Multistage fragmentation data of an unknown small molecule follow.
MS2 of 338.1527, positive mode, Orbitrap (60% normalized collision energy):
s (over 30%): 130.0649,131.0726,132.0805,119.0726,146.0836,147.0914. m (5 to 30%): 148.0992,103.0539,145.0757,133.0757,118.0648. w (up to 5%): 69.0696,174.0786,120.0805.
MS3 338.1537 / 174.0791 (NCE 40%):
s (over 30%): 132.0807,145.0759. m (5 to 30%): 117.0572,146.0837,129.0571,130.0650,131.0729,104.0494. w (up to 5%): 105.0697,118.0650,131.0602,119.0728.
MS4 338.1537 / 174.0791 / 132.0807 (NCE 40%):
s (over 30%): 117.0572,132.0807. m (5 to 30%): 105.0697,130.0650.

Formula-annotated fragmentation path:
C16H24N3O3S+, minus C6H14NO2S gives C10H10N2O+, minus CNO gives C9H10N+
Adduct: [M+H]+
Formula: C16H23N3O3S
Smiles: CS(=O)(=O)Nc1cccc2c1CCN(C(=O)NCC1CCC1)C2
